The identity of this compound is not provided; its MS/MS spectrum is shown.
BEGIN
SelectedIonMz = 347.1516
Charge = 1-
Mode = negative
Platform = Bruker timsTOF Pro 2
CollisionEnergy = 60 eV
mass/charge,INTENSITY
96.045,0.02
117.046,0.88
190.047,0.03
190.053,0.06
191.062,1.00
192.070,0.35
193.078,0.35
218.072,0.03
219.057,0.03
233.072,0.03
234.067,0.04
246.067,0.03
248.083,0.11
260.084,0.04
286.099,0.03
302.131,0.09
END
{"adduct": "[M-H]-", "formula": "C20H20N4O2", "smiles": "NC(=O)CC1CCN(C(=O)c2cccc(Nc3ccc(C#N)cc3)c2)C1"}
